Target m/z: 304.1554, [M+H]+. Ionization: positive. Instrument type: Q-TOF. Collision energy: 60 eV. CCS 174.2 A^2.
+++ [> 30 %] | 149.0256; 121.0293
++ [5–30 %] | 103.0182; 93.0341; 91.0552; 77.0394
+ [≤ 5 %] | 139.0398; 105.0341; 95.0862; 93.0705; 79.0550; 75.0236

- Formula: C17H21NO4
- Any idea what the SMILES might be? CC1N(C(=O)c2ccc(C(=O)O)cc2)CCC12CCOCC2
